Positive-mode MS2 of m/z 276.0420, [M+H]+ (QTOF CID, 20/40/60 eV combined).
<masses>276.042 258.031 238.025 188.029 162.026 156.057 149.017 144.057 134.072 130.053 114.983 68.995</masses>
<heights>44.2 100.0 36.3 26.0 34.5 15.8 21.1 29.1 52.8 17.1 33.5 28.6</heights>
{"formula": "C10H8F3N3OS", "smiles": "O=C(CSC(F)(F)F)Nc1cccc2cn[nH]c12", "name": "N-(1H-indazol-7-yl)-2-[(trifluoromethyl)sulfanyl]acetamide"}
